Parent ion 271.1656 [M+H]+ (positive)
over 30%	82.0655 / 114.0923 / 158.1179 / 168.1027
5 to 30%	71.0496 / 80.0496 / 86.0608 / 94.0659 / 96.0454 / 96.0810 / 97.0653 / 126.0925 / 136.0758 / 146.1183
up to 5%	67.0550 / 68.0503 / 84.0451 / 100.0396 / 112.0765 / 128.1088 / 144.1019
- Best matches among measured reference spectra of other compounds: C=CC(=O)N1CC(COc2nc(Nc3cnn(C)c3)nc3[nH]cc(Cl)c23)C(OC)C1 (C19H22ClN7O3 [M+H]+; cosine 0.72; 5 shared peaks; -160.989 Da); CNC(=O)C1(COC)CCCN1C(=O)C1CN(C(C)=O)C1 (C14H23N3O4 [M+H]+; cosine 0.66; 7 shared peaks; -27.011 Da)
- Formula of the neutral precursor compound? C13H22N2O4
- Fragment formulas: 168.1027 C9H14NO2+, 114.0923 C6H12NO+, 82.0655 C5H8N+
- Which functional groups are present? amide; methoxy; pyrrolidine
- What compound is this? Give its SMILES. COCC1CC(OC)CN1C(=O)C1CN(C(C)=O)C1
- Instrument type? Bruker timsTOF Pro 2
- Collision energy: 40 eV
- Collision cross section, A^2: 163.8
